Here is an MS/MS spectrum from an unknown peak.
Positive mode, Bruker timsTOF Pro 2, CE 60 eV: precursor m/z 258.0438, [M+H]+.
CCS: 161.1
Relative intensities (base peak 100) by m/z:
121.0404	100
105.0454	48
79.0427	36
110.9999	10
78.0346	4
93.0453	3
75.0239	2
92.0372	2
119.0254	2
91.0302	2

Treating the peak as [M+H]+ leaves a neutral of 258.0438 - 1.0073 = 257.0365 Da.
Of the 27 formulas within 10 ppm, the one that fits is C13H8ClN3O (+3.6 ppm, RDBE 11).
Here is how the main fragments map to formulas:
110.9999 C6H4Cl+, loss of C7H5N3O
79.0427 C5H5N+, loss of C8H4ClN2O
78.0346 C5H4N+, loss of C8H5ClN2O
Cleavage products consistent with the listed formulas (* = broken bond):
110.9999 *c1ccc(Cl)cc1
79.0427 *c1ccncc1
78.0346 *c1ccncc1
Formula C13H8ClN3O - structure Clc1ccc(-c2nc(-c3ccncc3)no2)cc1.
